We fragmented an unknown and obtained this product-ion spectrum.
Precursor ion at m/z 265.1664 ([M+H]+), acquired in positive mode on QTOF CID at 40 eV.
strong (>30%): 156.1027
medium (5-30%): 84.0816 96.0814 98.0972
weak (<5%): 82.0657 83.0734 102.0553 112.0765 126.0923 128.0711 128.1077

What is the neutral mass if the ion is [M+H]+? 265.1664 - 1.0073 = 264.1591 Da.
10 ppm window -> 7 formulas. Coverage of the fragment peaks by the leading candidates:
C13H20N4O2 +1.9 ppm, 100%
C10H21FN4O3 -2.4 ppm, 100%
C11H25N2O3P -4.4 ppm, 100%
C12H25ClN2O2 -5.0 ppm, 17%
C8H21ClN8 +5.1 ppm, 26%
Tied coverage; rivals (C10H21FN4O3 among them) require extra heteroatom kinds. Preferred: C13H20N4O2, +1.9 ppm, RDBE 6.
Key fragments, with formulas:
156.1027 C8H14NO2+, loss of C5H7N3
128.1077 C7H14NO+, loss of C6H7N3O
98.0972 C6H12N+, loss of C7H9N3O2
96.0814 C6H10N+, loss of C7H11N3O2
84.0816 C5H10N+, loss of C8H11N3O2
Which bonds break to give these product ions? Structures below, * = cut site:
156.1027 *CC1CCCN1C(=O)COC
128.1077 *CC(=O)N1CCCC1C*
84.0816 *CC1CCCN1*
These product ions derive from COCC(=O)N1CCCC1Cn1cc(C2CC2)nn1, molecular formula C13H20N4O2.
